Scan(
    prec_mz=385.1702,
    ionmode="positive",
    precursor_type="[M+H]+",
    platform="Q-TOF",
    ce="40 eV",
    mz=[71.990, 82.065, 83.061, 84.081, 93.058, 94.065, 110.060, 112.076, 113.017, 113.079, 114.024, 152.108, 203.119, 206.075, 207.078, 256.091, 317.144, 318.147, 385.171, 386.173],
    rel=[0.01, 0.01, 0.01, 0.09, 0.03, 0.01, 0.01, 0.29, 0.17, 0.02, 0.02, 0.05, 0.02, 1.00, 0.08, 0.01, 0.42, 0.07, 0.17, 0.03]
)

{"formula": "C20H24N4O2S", "name": "1-cyclopropanecarbonyl-N-{4-[(1-methyl-1H-imidazol-2-yl)sulfanyl]phenyl}piperidine-4-carboxamide", "smiles": "Cn1ccnc1Sc1ccc(NC(=O)C2CCN(C(=O)C3CC3)CC2)cc1"}
